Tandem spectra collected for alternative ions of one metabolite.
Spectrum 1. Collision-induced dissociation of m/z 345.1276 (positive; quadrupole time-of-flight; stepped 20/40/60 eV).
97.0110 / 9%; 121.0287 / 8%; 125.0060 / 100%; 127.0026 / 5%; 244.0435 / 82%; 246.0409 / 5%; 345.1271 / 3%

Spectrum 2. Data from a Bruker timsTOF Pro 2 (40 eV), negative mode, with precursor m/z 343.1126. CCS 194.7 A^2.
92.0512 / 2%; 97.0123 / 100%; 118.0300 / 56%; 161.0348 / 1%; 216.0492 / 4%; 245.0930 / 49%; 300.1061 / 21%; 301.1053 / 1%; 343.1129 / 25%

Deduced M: 344.1203 from 345.1276 as [M+H]+, 344.1199 from 343.1126 as [M-H]-.
Formula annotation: C18H20N2O3S. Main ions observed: from the [M+H]+ precursor, 244.0435 C13H10NO2S+, 125.0060 C6H5OS+, 97.0110 C5H5S+. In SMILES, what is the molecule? c1cc(NC(=O)c2cscc2C)ccc1C(=O)NC1CCOCC1.
